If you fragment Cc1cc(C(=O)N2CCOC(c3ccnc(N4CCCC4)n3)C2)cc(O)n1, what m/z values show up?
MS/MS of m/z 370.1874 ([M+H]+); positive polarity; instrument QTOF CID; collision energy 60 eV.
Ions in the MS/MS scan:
67.018:91[C4H3O+] 80.049:148[C5H6N+] 108.045:999[C6H6NO+] 122.072:97[C6H8N3+] 134.072:78[C7H8N3+] 135.056:410[C7H7N2O+] 136.040:410[C7H6NO2+] 150.066:222[C7H8N3O+] 164.118:152[C9H14N3+] 179.082:101[C9H11N2O2+] 190.098:91[C10H12N3O+] 192.113:141[C10H14N3O+]
CCS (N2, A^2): 188.4
